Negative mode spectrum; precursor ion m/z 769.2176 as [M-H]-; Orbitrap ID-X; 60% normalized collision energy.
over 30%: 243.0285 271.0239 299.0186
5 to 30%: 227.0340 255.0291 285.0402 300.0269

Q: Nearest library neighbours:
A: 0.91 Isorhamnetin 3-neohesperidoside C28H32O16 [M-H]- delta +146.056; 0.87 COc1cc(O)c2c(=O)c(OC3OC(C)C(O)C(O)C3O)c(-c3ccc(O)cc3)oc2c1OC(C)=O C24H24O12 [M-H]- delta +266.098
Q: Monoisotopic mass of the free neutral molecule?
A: 770.2269
Q: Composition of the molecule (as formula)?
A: C34H42O20
Q: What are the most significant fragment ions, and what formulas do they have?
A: 300.0269 C15H8O7-, 299.0186 C15H7O7-, 285.0402 C15H9O6-, 271.0239 C14H7O6-, 255.0291 C14H7O5-
Q: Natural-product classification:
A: Shikimates and Phenylpropanoids > Flavonoids > Flavonols
Q: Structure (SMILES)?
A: COc1cc(-c2oc3cc(O)cc(O)c3c(=O)c2OC2OC(COC3OC(C)C(O)C(O)C3O)C(O)C(O)C2OC2OC(C)C(O)C(O)C2O)ccc1O
Q: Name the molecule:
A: Typhaneoside
Q: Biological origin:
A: Calendula officinalis
